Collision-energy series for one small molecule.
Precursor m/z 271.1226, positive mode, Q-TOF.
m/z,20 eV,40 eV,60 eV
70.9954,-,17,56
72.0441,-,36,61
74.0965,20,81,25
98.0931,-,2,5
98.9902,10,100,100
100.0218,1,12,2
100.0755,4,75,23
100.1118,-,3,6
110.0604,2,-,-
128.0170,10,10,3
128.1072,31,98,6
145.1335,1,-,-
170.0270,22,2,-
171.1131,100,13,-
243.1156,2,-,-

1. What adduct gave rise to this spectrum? [M+H]+
2. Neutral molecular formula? C11H18N4O2S
3. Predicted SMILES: CCN(CC)C(=O)CCNC(=O)c1snnc1C
